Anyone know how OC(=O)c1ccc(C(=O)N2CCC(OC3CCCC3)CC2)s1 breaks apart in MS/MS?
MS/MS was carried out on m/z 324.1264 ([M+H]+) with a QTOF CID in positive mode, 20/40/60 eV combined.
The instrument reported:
Product m/z,Abund,assignment
82.995,38,C4H3S+
110.991,223,C5H3OS+
154.981,1000,C6H3O3S+
184.007,42,C7H6NO3S+
238.054,693,C11H12NO3S+
256.064,184,C11H14NO4S+
324.128,81,C16H22NO4S+
CCS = 181.2
